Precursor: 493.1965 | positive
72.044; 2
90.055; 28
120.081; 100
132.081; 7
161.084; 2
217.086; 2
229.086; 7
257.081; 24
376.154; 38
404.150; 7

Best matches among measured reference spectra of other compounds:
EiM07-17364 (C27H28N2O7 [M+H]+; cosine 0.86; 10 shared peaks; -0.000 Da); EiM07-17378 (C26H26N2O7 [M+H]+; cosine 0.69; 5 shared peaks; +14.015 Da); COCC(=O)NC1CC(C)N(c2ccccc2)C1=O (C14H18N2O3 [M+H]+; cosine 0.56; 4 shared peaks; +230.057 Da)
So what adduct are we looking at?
[M+H]+
Mass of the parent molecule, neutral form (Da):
492.1897
Formulas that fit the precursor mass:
C21H29FN8OS2 (+0.5 ppm), C27H28N2O7 (-0.9 ppm), C27H31ClF2O4 (+2.7 ppm), C21H33ClN2O9 (+3.6 ppm), C15H25F5N8O5 (+4.9 ppm); 162 CHNOPSFCl formulas within 5 ppm
Based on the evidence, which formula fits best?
C27H28N2O7
Assign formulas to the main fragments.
404.150 C24H22NO5+, 376.154 C23H22NO4+, 257.081 C15H13O4+, 229.086 C14H13O3+, 132.081 C9H10N+, 120.081 C8H10N+, 90.055 C3H8NO2+
Best-matching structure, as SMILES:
Cc1cc(OCC(=O)NC(Cc2ccccc2)C(=O)NCCC(=O)O)c2c3c(c(=O)oc2c1)CCC3
Putative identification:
EiM07-17368
Which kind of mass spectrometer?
Orbitrap ID-X
Energy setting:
NCE 30%
